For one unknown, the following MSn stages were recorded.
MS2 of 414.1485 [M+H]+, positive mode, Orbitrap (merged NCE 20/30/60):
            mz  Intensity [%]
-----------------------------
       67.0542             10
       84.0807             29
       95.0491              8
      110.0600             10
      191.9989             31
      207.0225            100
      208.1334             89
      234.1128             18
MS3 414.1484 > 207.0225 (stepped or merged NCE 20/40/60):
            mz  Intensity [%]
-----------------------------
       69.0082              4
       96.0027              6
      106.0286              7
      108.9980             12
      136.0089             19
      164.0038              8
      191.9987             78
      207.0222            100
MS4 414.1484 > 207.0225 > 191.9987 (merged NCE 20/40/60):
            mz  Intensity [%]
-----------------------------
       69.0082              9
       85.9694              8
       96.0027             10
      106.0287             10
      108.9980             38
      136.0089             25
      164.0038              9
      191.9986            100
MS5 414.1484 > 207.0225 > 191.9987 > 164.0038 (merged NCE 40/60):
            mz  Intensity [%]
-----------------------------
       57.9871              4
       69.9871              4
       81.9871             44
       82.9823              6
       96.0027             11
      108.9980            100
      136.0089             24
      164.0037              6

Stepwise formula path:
C21H24N3O4S+ -(C12H17NO2)-> C9H7N2O2S+ -(CH3)-> C8H4N2O2S+ -(CO)-> C7H4N2OS+
formula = C21H23N3O4S
smiles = COc1ccc(OC2CCN(C(=O)Nc3nc4c(OC)cccc4s3)CC2)cc1
